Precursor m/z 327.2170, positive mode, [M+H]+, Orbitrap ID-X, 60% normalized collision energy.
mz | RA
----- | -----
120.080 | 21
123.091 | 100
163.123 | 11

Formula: C19H26N4O
SMILES: Cc1n[nH]c(C)c1C(C)CC(=O)N1CCN(c2ccccc2)CC1
